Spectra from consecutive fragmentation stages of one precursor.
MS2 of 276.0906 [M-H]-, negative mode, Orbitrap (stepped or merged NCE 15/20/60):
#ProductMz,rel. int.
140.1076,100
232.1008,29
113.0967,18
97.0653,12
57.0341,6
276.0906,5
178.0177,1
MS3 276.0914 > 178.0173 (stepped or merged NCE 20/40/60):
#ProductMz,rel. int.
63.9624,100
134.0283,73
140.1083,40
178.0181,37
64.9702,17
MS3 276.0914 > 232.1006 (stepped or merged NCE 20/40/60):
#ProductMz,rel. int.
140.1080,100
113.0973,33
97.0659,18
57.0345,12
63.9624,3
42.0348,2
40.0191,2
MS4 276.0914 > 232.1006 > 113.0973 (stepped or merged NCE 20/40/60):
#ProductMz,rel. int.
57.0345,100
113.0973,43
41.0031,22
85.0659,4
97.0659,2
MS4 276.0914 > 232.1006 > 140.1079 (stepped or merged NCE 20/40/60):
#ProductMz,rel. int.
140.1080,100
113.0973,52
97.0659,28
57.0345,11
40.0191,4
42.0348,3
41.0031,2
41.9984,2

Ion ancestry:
C11H18NO5S- -(C6H10O)-> C5H8NO4S-
C11H18NO5S- -(CO2)-> C10H18NO3S- -(C3H5NO2S)-> C7H13O-
C11H18NO5S- -(CO2)-> C10H18NO3S- -(C2H4O2S)-> C8H14NO-
Formula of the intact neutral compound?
C11H19NO5S
Which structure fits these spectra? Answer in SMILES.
CCCCCC(=O)N1CCS(=O)(=O)CC1C(=O)O
So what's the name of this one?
4-Hexanoyl-1,1-dioxo-1,4-thiazinane-3-carboxylic acid
